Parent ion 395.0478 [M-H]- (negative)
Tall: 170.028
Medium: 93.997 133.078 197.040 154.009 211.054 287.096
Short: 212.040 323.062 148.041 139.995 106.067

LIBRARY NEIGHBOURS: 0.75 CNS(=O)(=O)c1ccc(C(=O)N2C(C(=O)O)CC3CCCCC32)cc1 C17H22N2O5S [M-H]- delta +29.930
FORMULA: C17H17ClN2O5S
FRAGMENTS: 212.040 C9H10NO3S-, 170.028 C7H8NO2S-, 93.997 CH4NO2S-
SMILES: CNS(=O)(=O)c1ccc(C(=O)N(CC(=O)O)Cc2ccc(Cl)cc2)cc1
INSTRUMENT: Bruker timsTOF Pro 2
COLLISION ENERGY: 40 eV
CCS: 195.9
